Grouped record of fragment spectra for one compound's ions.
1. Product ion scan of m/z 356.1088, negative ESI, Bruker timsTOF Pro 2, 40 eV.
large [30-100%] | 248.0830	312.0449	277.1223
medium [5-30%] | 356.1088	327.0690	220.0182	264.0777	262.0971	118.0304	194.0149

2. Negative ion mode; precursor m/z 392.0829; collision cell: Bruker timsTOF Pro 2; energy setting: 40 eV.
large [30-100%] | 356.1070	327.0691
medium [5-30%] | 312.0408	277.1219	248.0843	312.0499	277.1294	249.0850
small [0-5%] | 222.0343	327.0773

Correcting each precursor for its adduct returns 357.1161 from 356.1088 as [M-H]-; 357.1135 from 392.0829 as [M+Cl]-.
Formula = C18H19N3O3S
Fragments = from the [M+Cl]- precursor, 356.1070 C18H18N3O3S-, 277.1219 C17H15N3O-, 222.0343 C9H8N3O2S-
Smiles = CCOc1cccc(CNc2ncnc3ccc(S(C)(=O)=O)cc23)c1
